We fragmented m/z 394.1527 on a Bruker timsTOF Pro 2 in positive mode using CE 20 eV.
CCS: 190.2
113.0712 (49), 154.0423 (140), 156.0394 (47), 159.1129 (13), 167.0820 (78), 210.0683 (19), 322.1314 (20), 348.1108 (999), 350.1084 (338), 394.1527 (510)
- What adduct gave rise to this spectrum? [M+H]+
- Molecular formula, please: C19H24ClN3O4
- Assigned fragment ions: 348.1108 C17H19ClN3O3+, 167.0820 C8H11N2O2+, 154.0423 C8H9ClN+
- Enter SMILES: CCOC(=O)N1CCC(NC(=O)C2CC(=O)N(C)C2c2cccc(Cl)c2)C1
